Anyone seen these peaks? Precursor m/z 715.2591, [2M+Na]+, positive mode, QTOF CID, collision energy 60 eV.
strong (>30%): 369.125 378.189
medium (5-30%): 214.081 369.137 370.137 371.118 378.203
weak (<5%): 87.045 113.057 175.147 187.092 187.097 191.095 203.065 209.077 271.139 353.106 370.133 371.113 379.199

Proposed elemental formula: C18H22N2O3S. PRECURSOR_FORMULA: C36H44N4NaO6S2+. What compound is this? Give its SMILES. COc1cccc(C(=O)N2CCC(c3nc(C)cs3)CC2)c1OC.
